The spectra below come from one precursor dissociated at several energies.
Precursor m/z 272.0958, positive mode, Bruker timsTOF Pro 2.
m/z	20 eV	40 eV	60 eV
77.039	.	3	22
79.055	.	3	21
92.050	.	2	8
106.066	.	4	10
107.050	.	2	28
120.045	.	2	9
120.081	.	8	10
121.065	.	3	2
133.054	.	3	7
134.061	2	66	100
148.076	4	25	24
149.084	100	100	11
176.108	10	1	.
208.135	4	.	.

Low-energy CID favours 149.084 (C9H11NO+), whereas high-energy CID favours 134.061 (C8H8NO+).
Adduct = [M+H]+
Fragments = 149.084 C9H11NO+, 148.076 C9H10NO+, 134.061 C8H8NO+, 107.050 C7H7O+, 106.066 C7H8N+, 79.055 C6H7+, 77.039 C6H5+
Formula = C12H17NO4S
Smiles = COCCS(=O)(=O)N1CCOc2cc(C)ccc21
Name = 4-(2-methoxyethanesulfonyl)-7-methyl-3,4-dihydro-2H-1,4-benzoxazine
